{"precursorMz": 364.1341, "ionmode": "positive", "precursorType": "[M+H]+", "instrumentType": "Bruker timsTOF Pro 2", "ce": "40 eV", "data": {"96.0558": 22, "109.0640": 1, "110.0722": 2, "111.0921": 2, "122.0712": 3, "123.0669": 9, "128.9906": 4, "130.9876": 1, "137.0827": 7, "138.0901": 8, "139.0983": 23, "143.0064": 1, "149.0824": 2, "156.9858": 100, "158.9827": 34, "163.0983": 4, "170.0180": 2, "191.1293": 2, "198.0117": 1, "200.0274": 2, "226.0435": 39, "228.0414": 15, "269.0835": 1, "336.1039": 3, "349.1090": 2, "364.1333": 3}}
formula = C17H19ClFN5O
smiles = CN(Cc1nccc(N)n1)C1CCN(C(=O)c2ccc(F)c(Cl)c2)C1
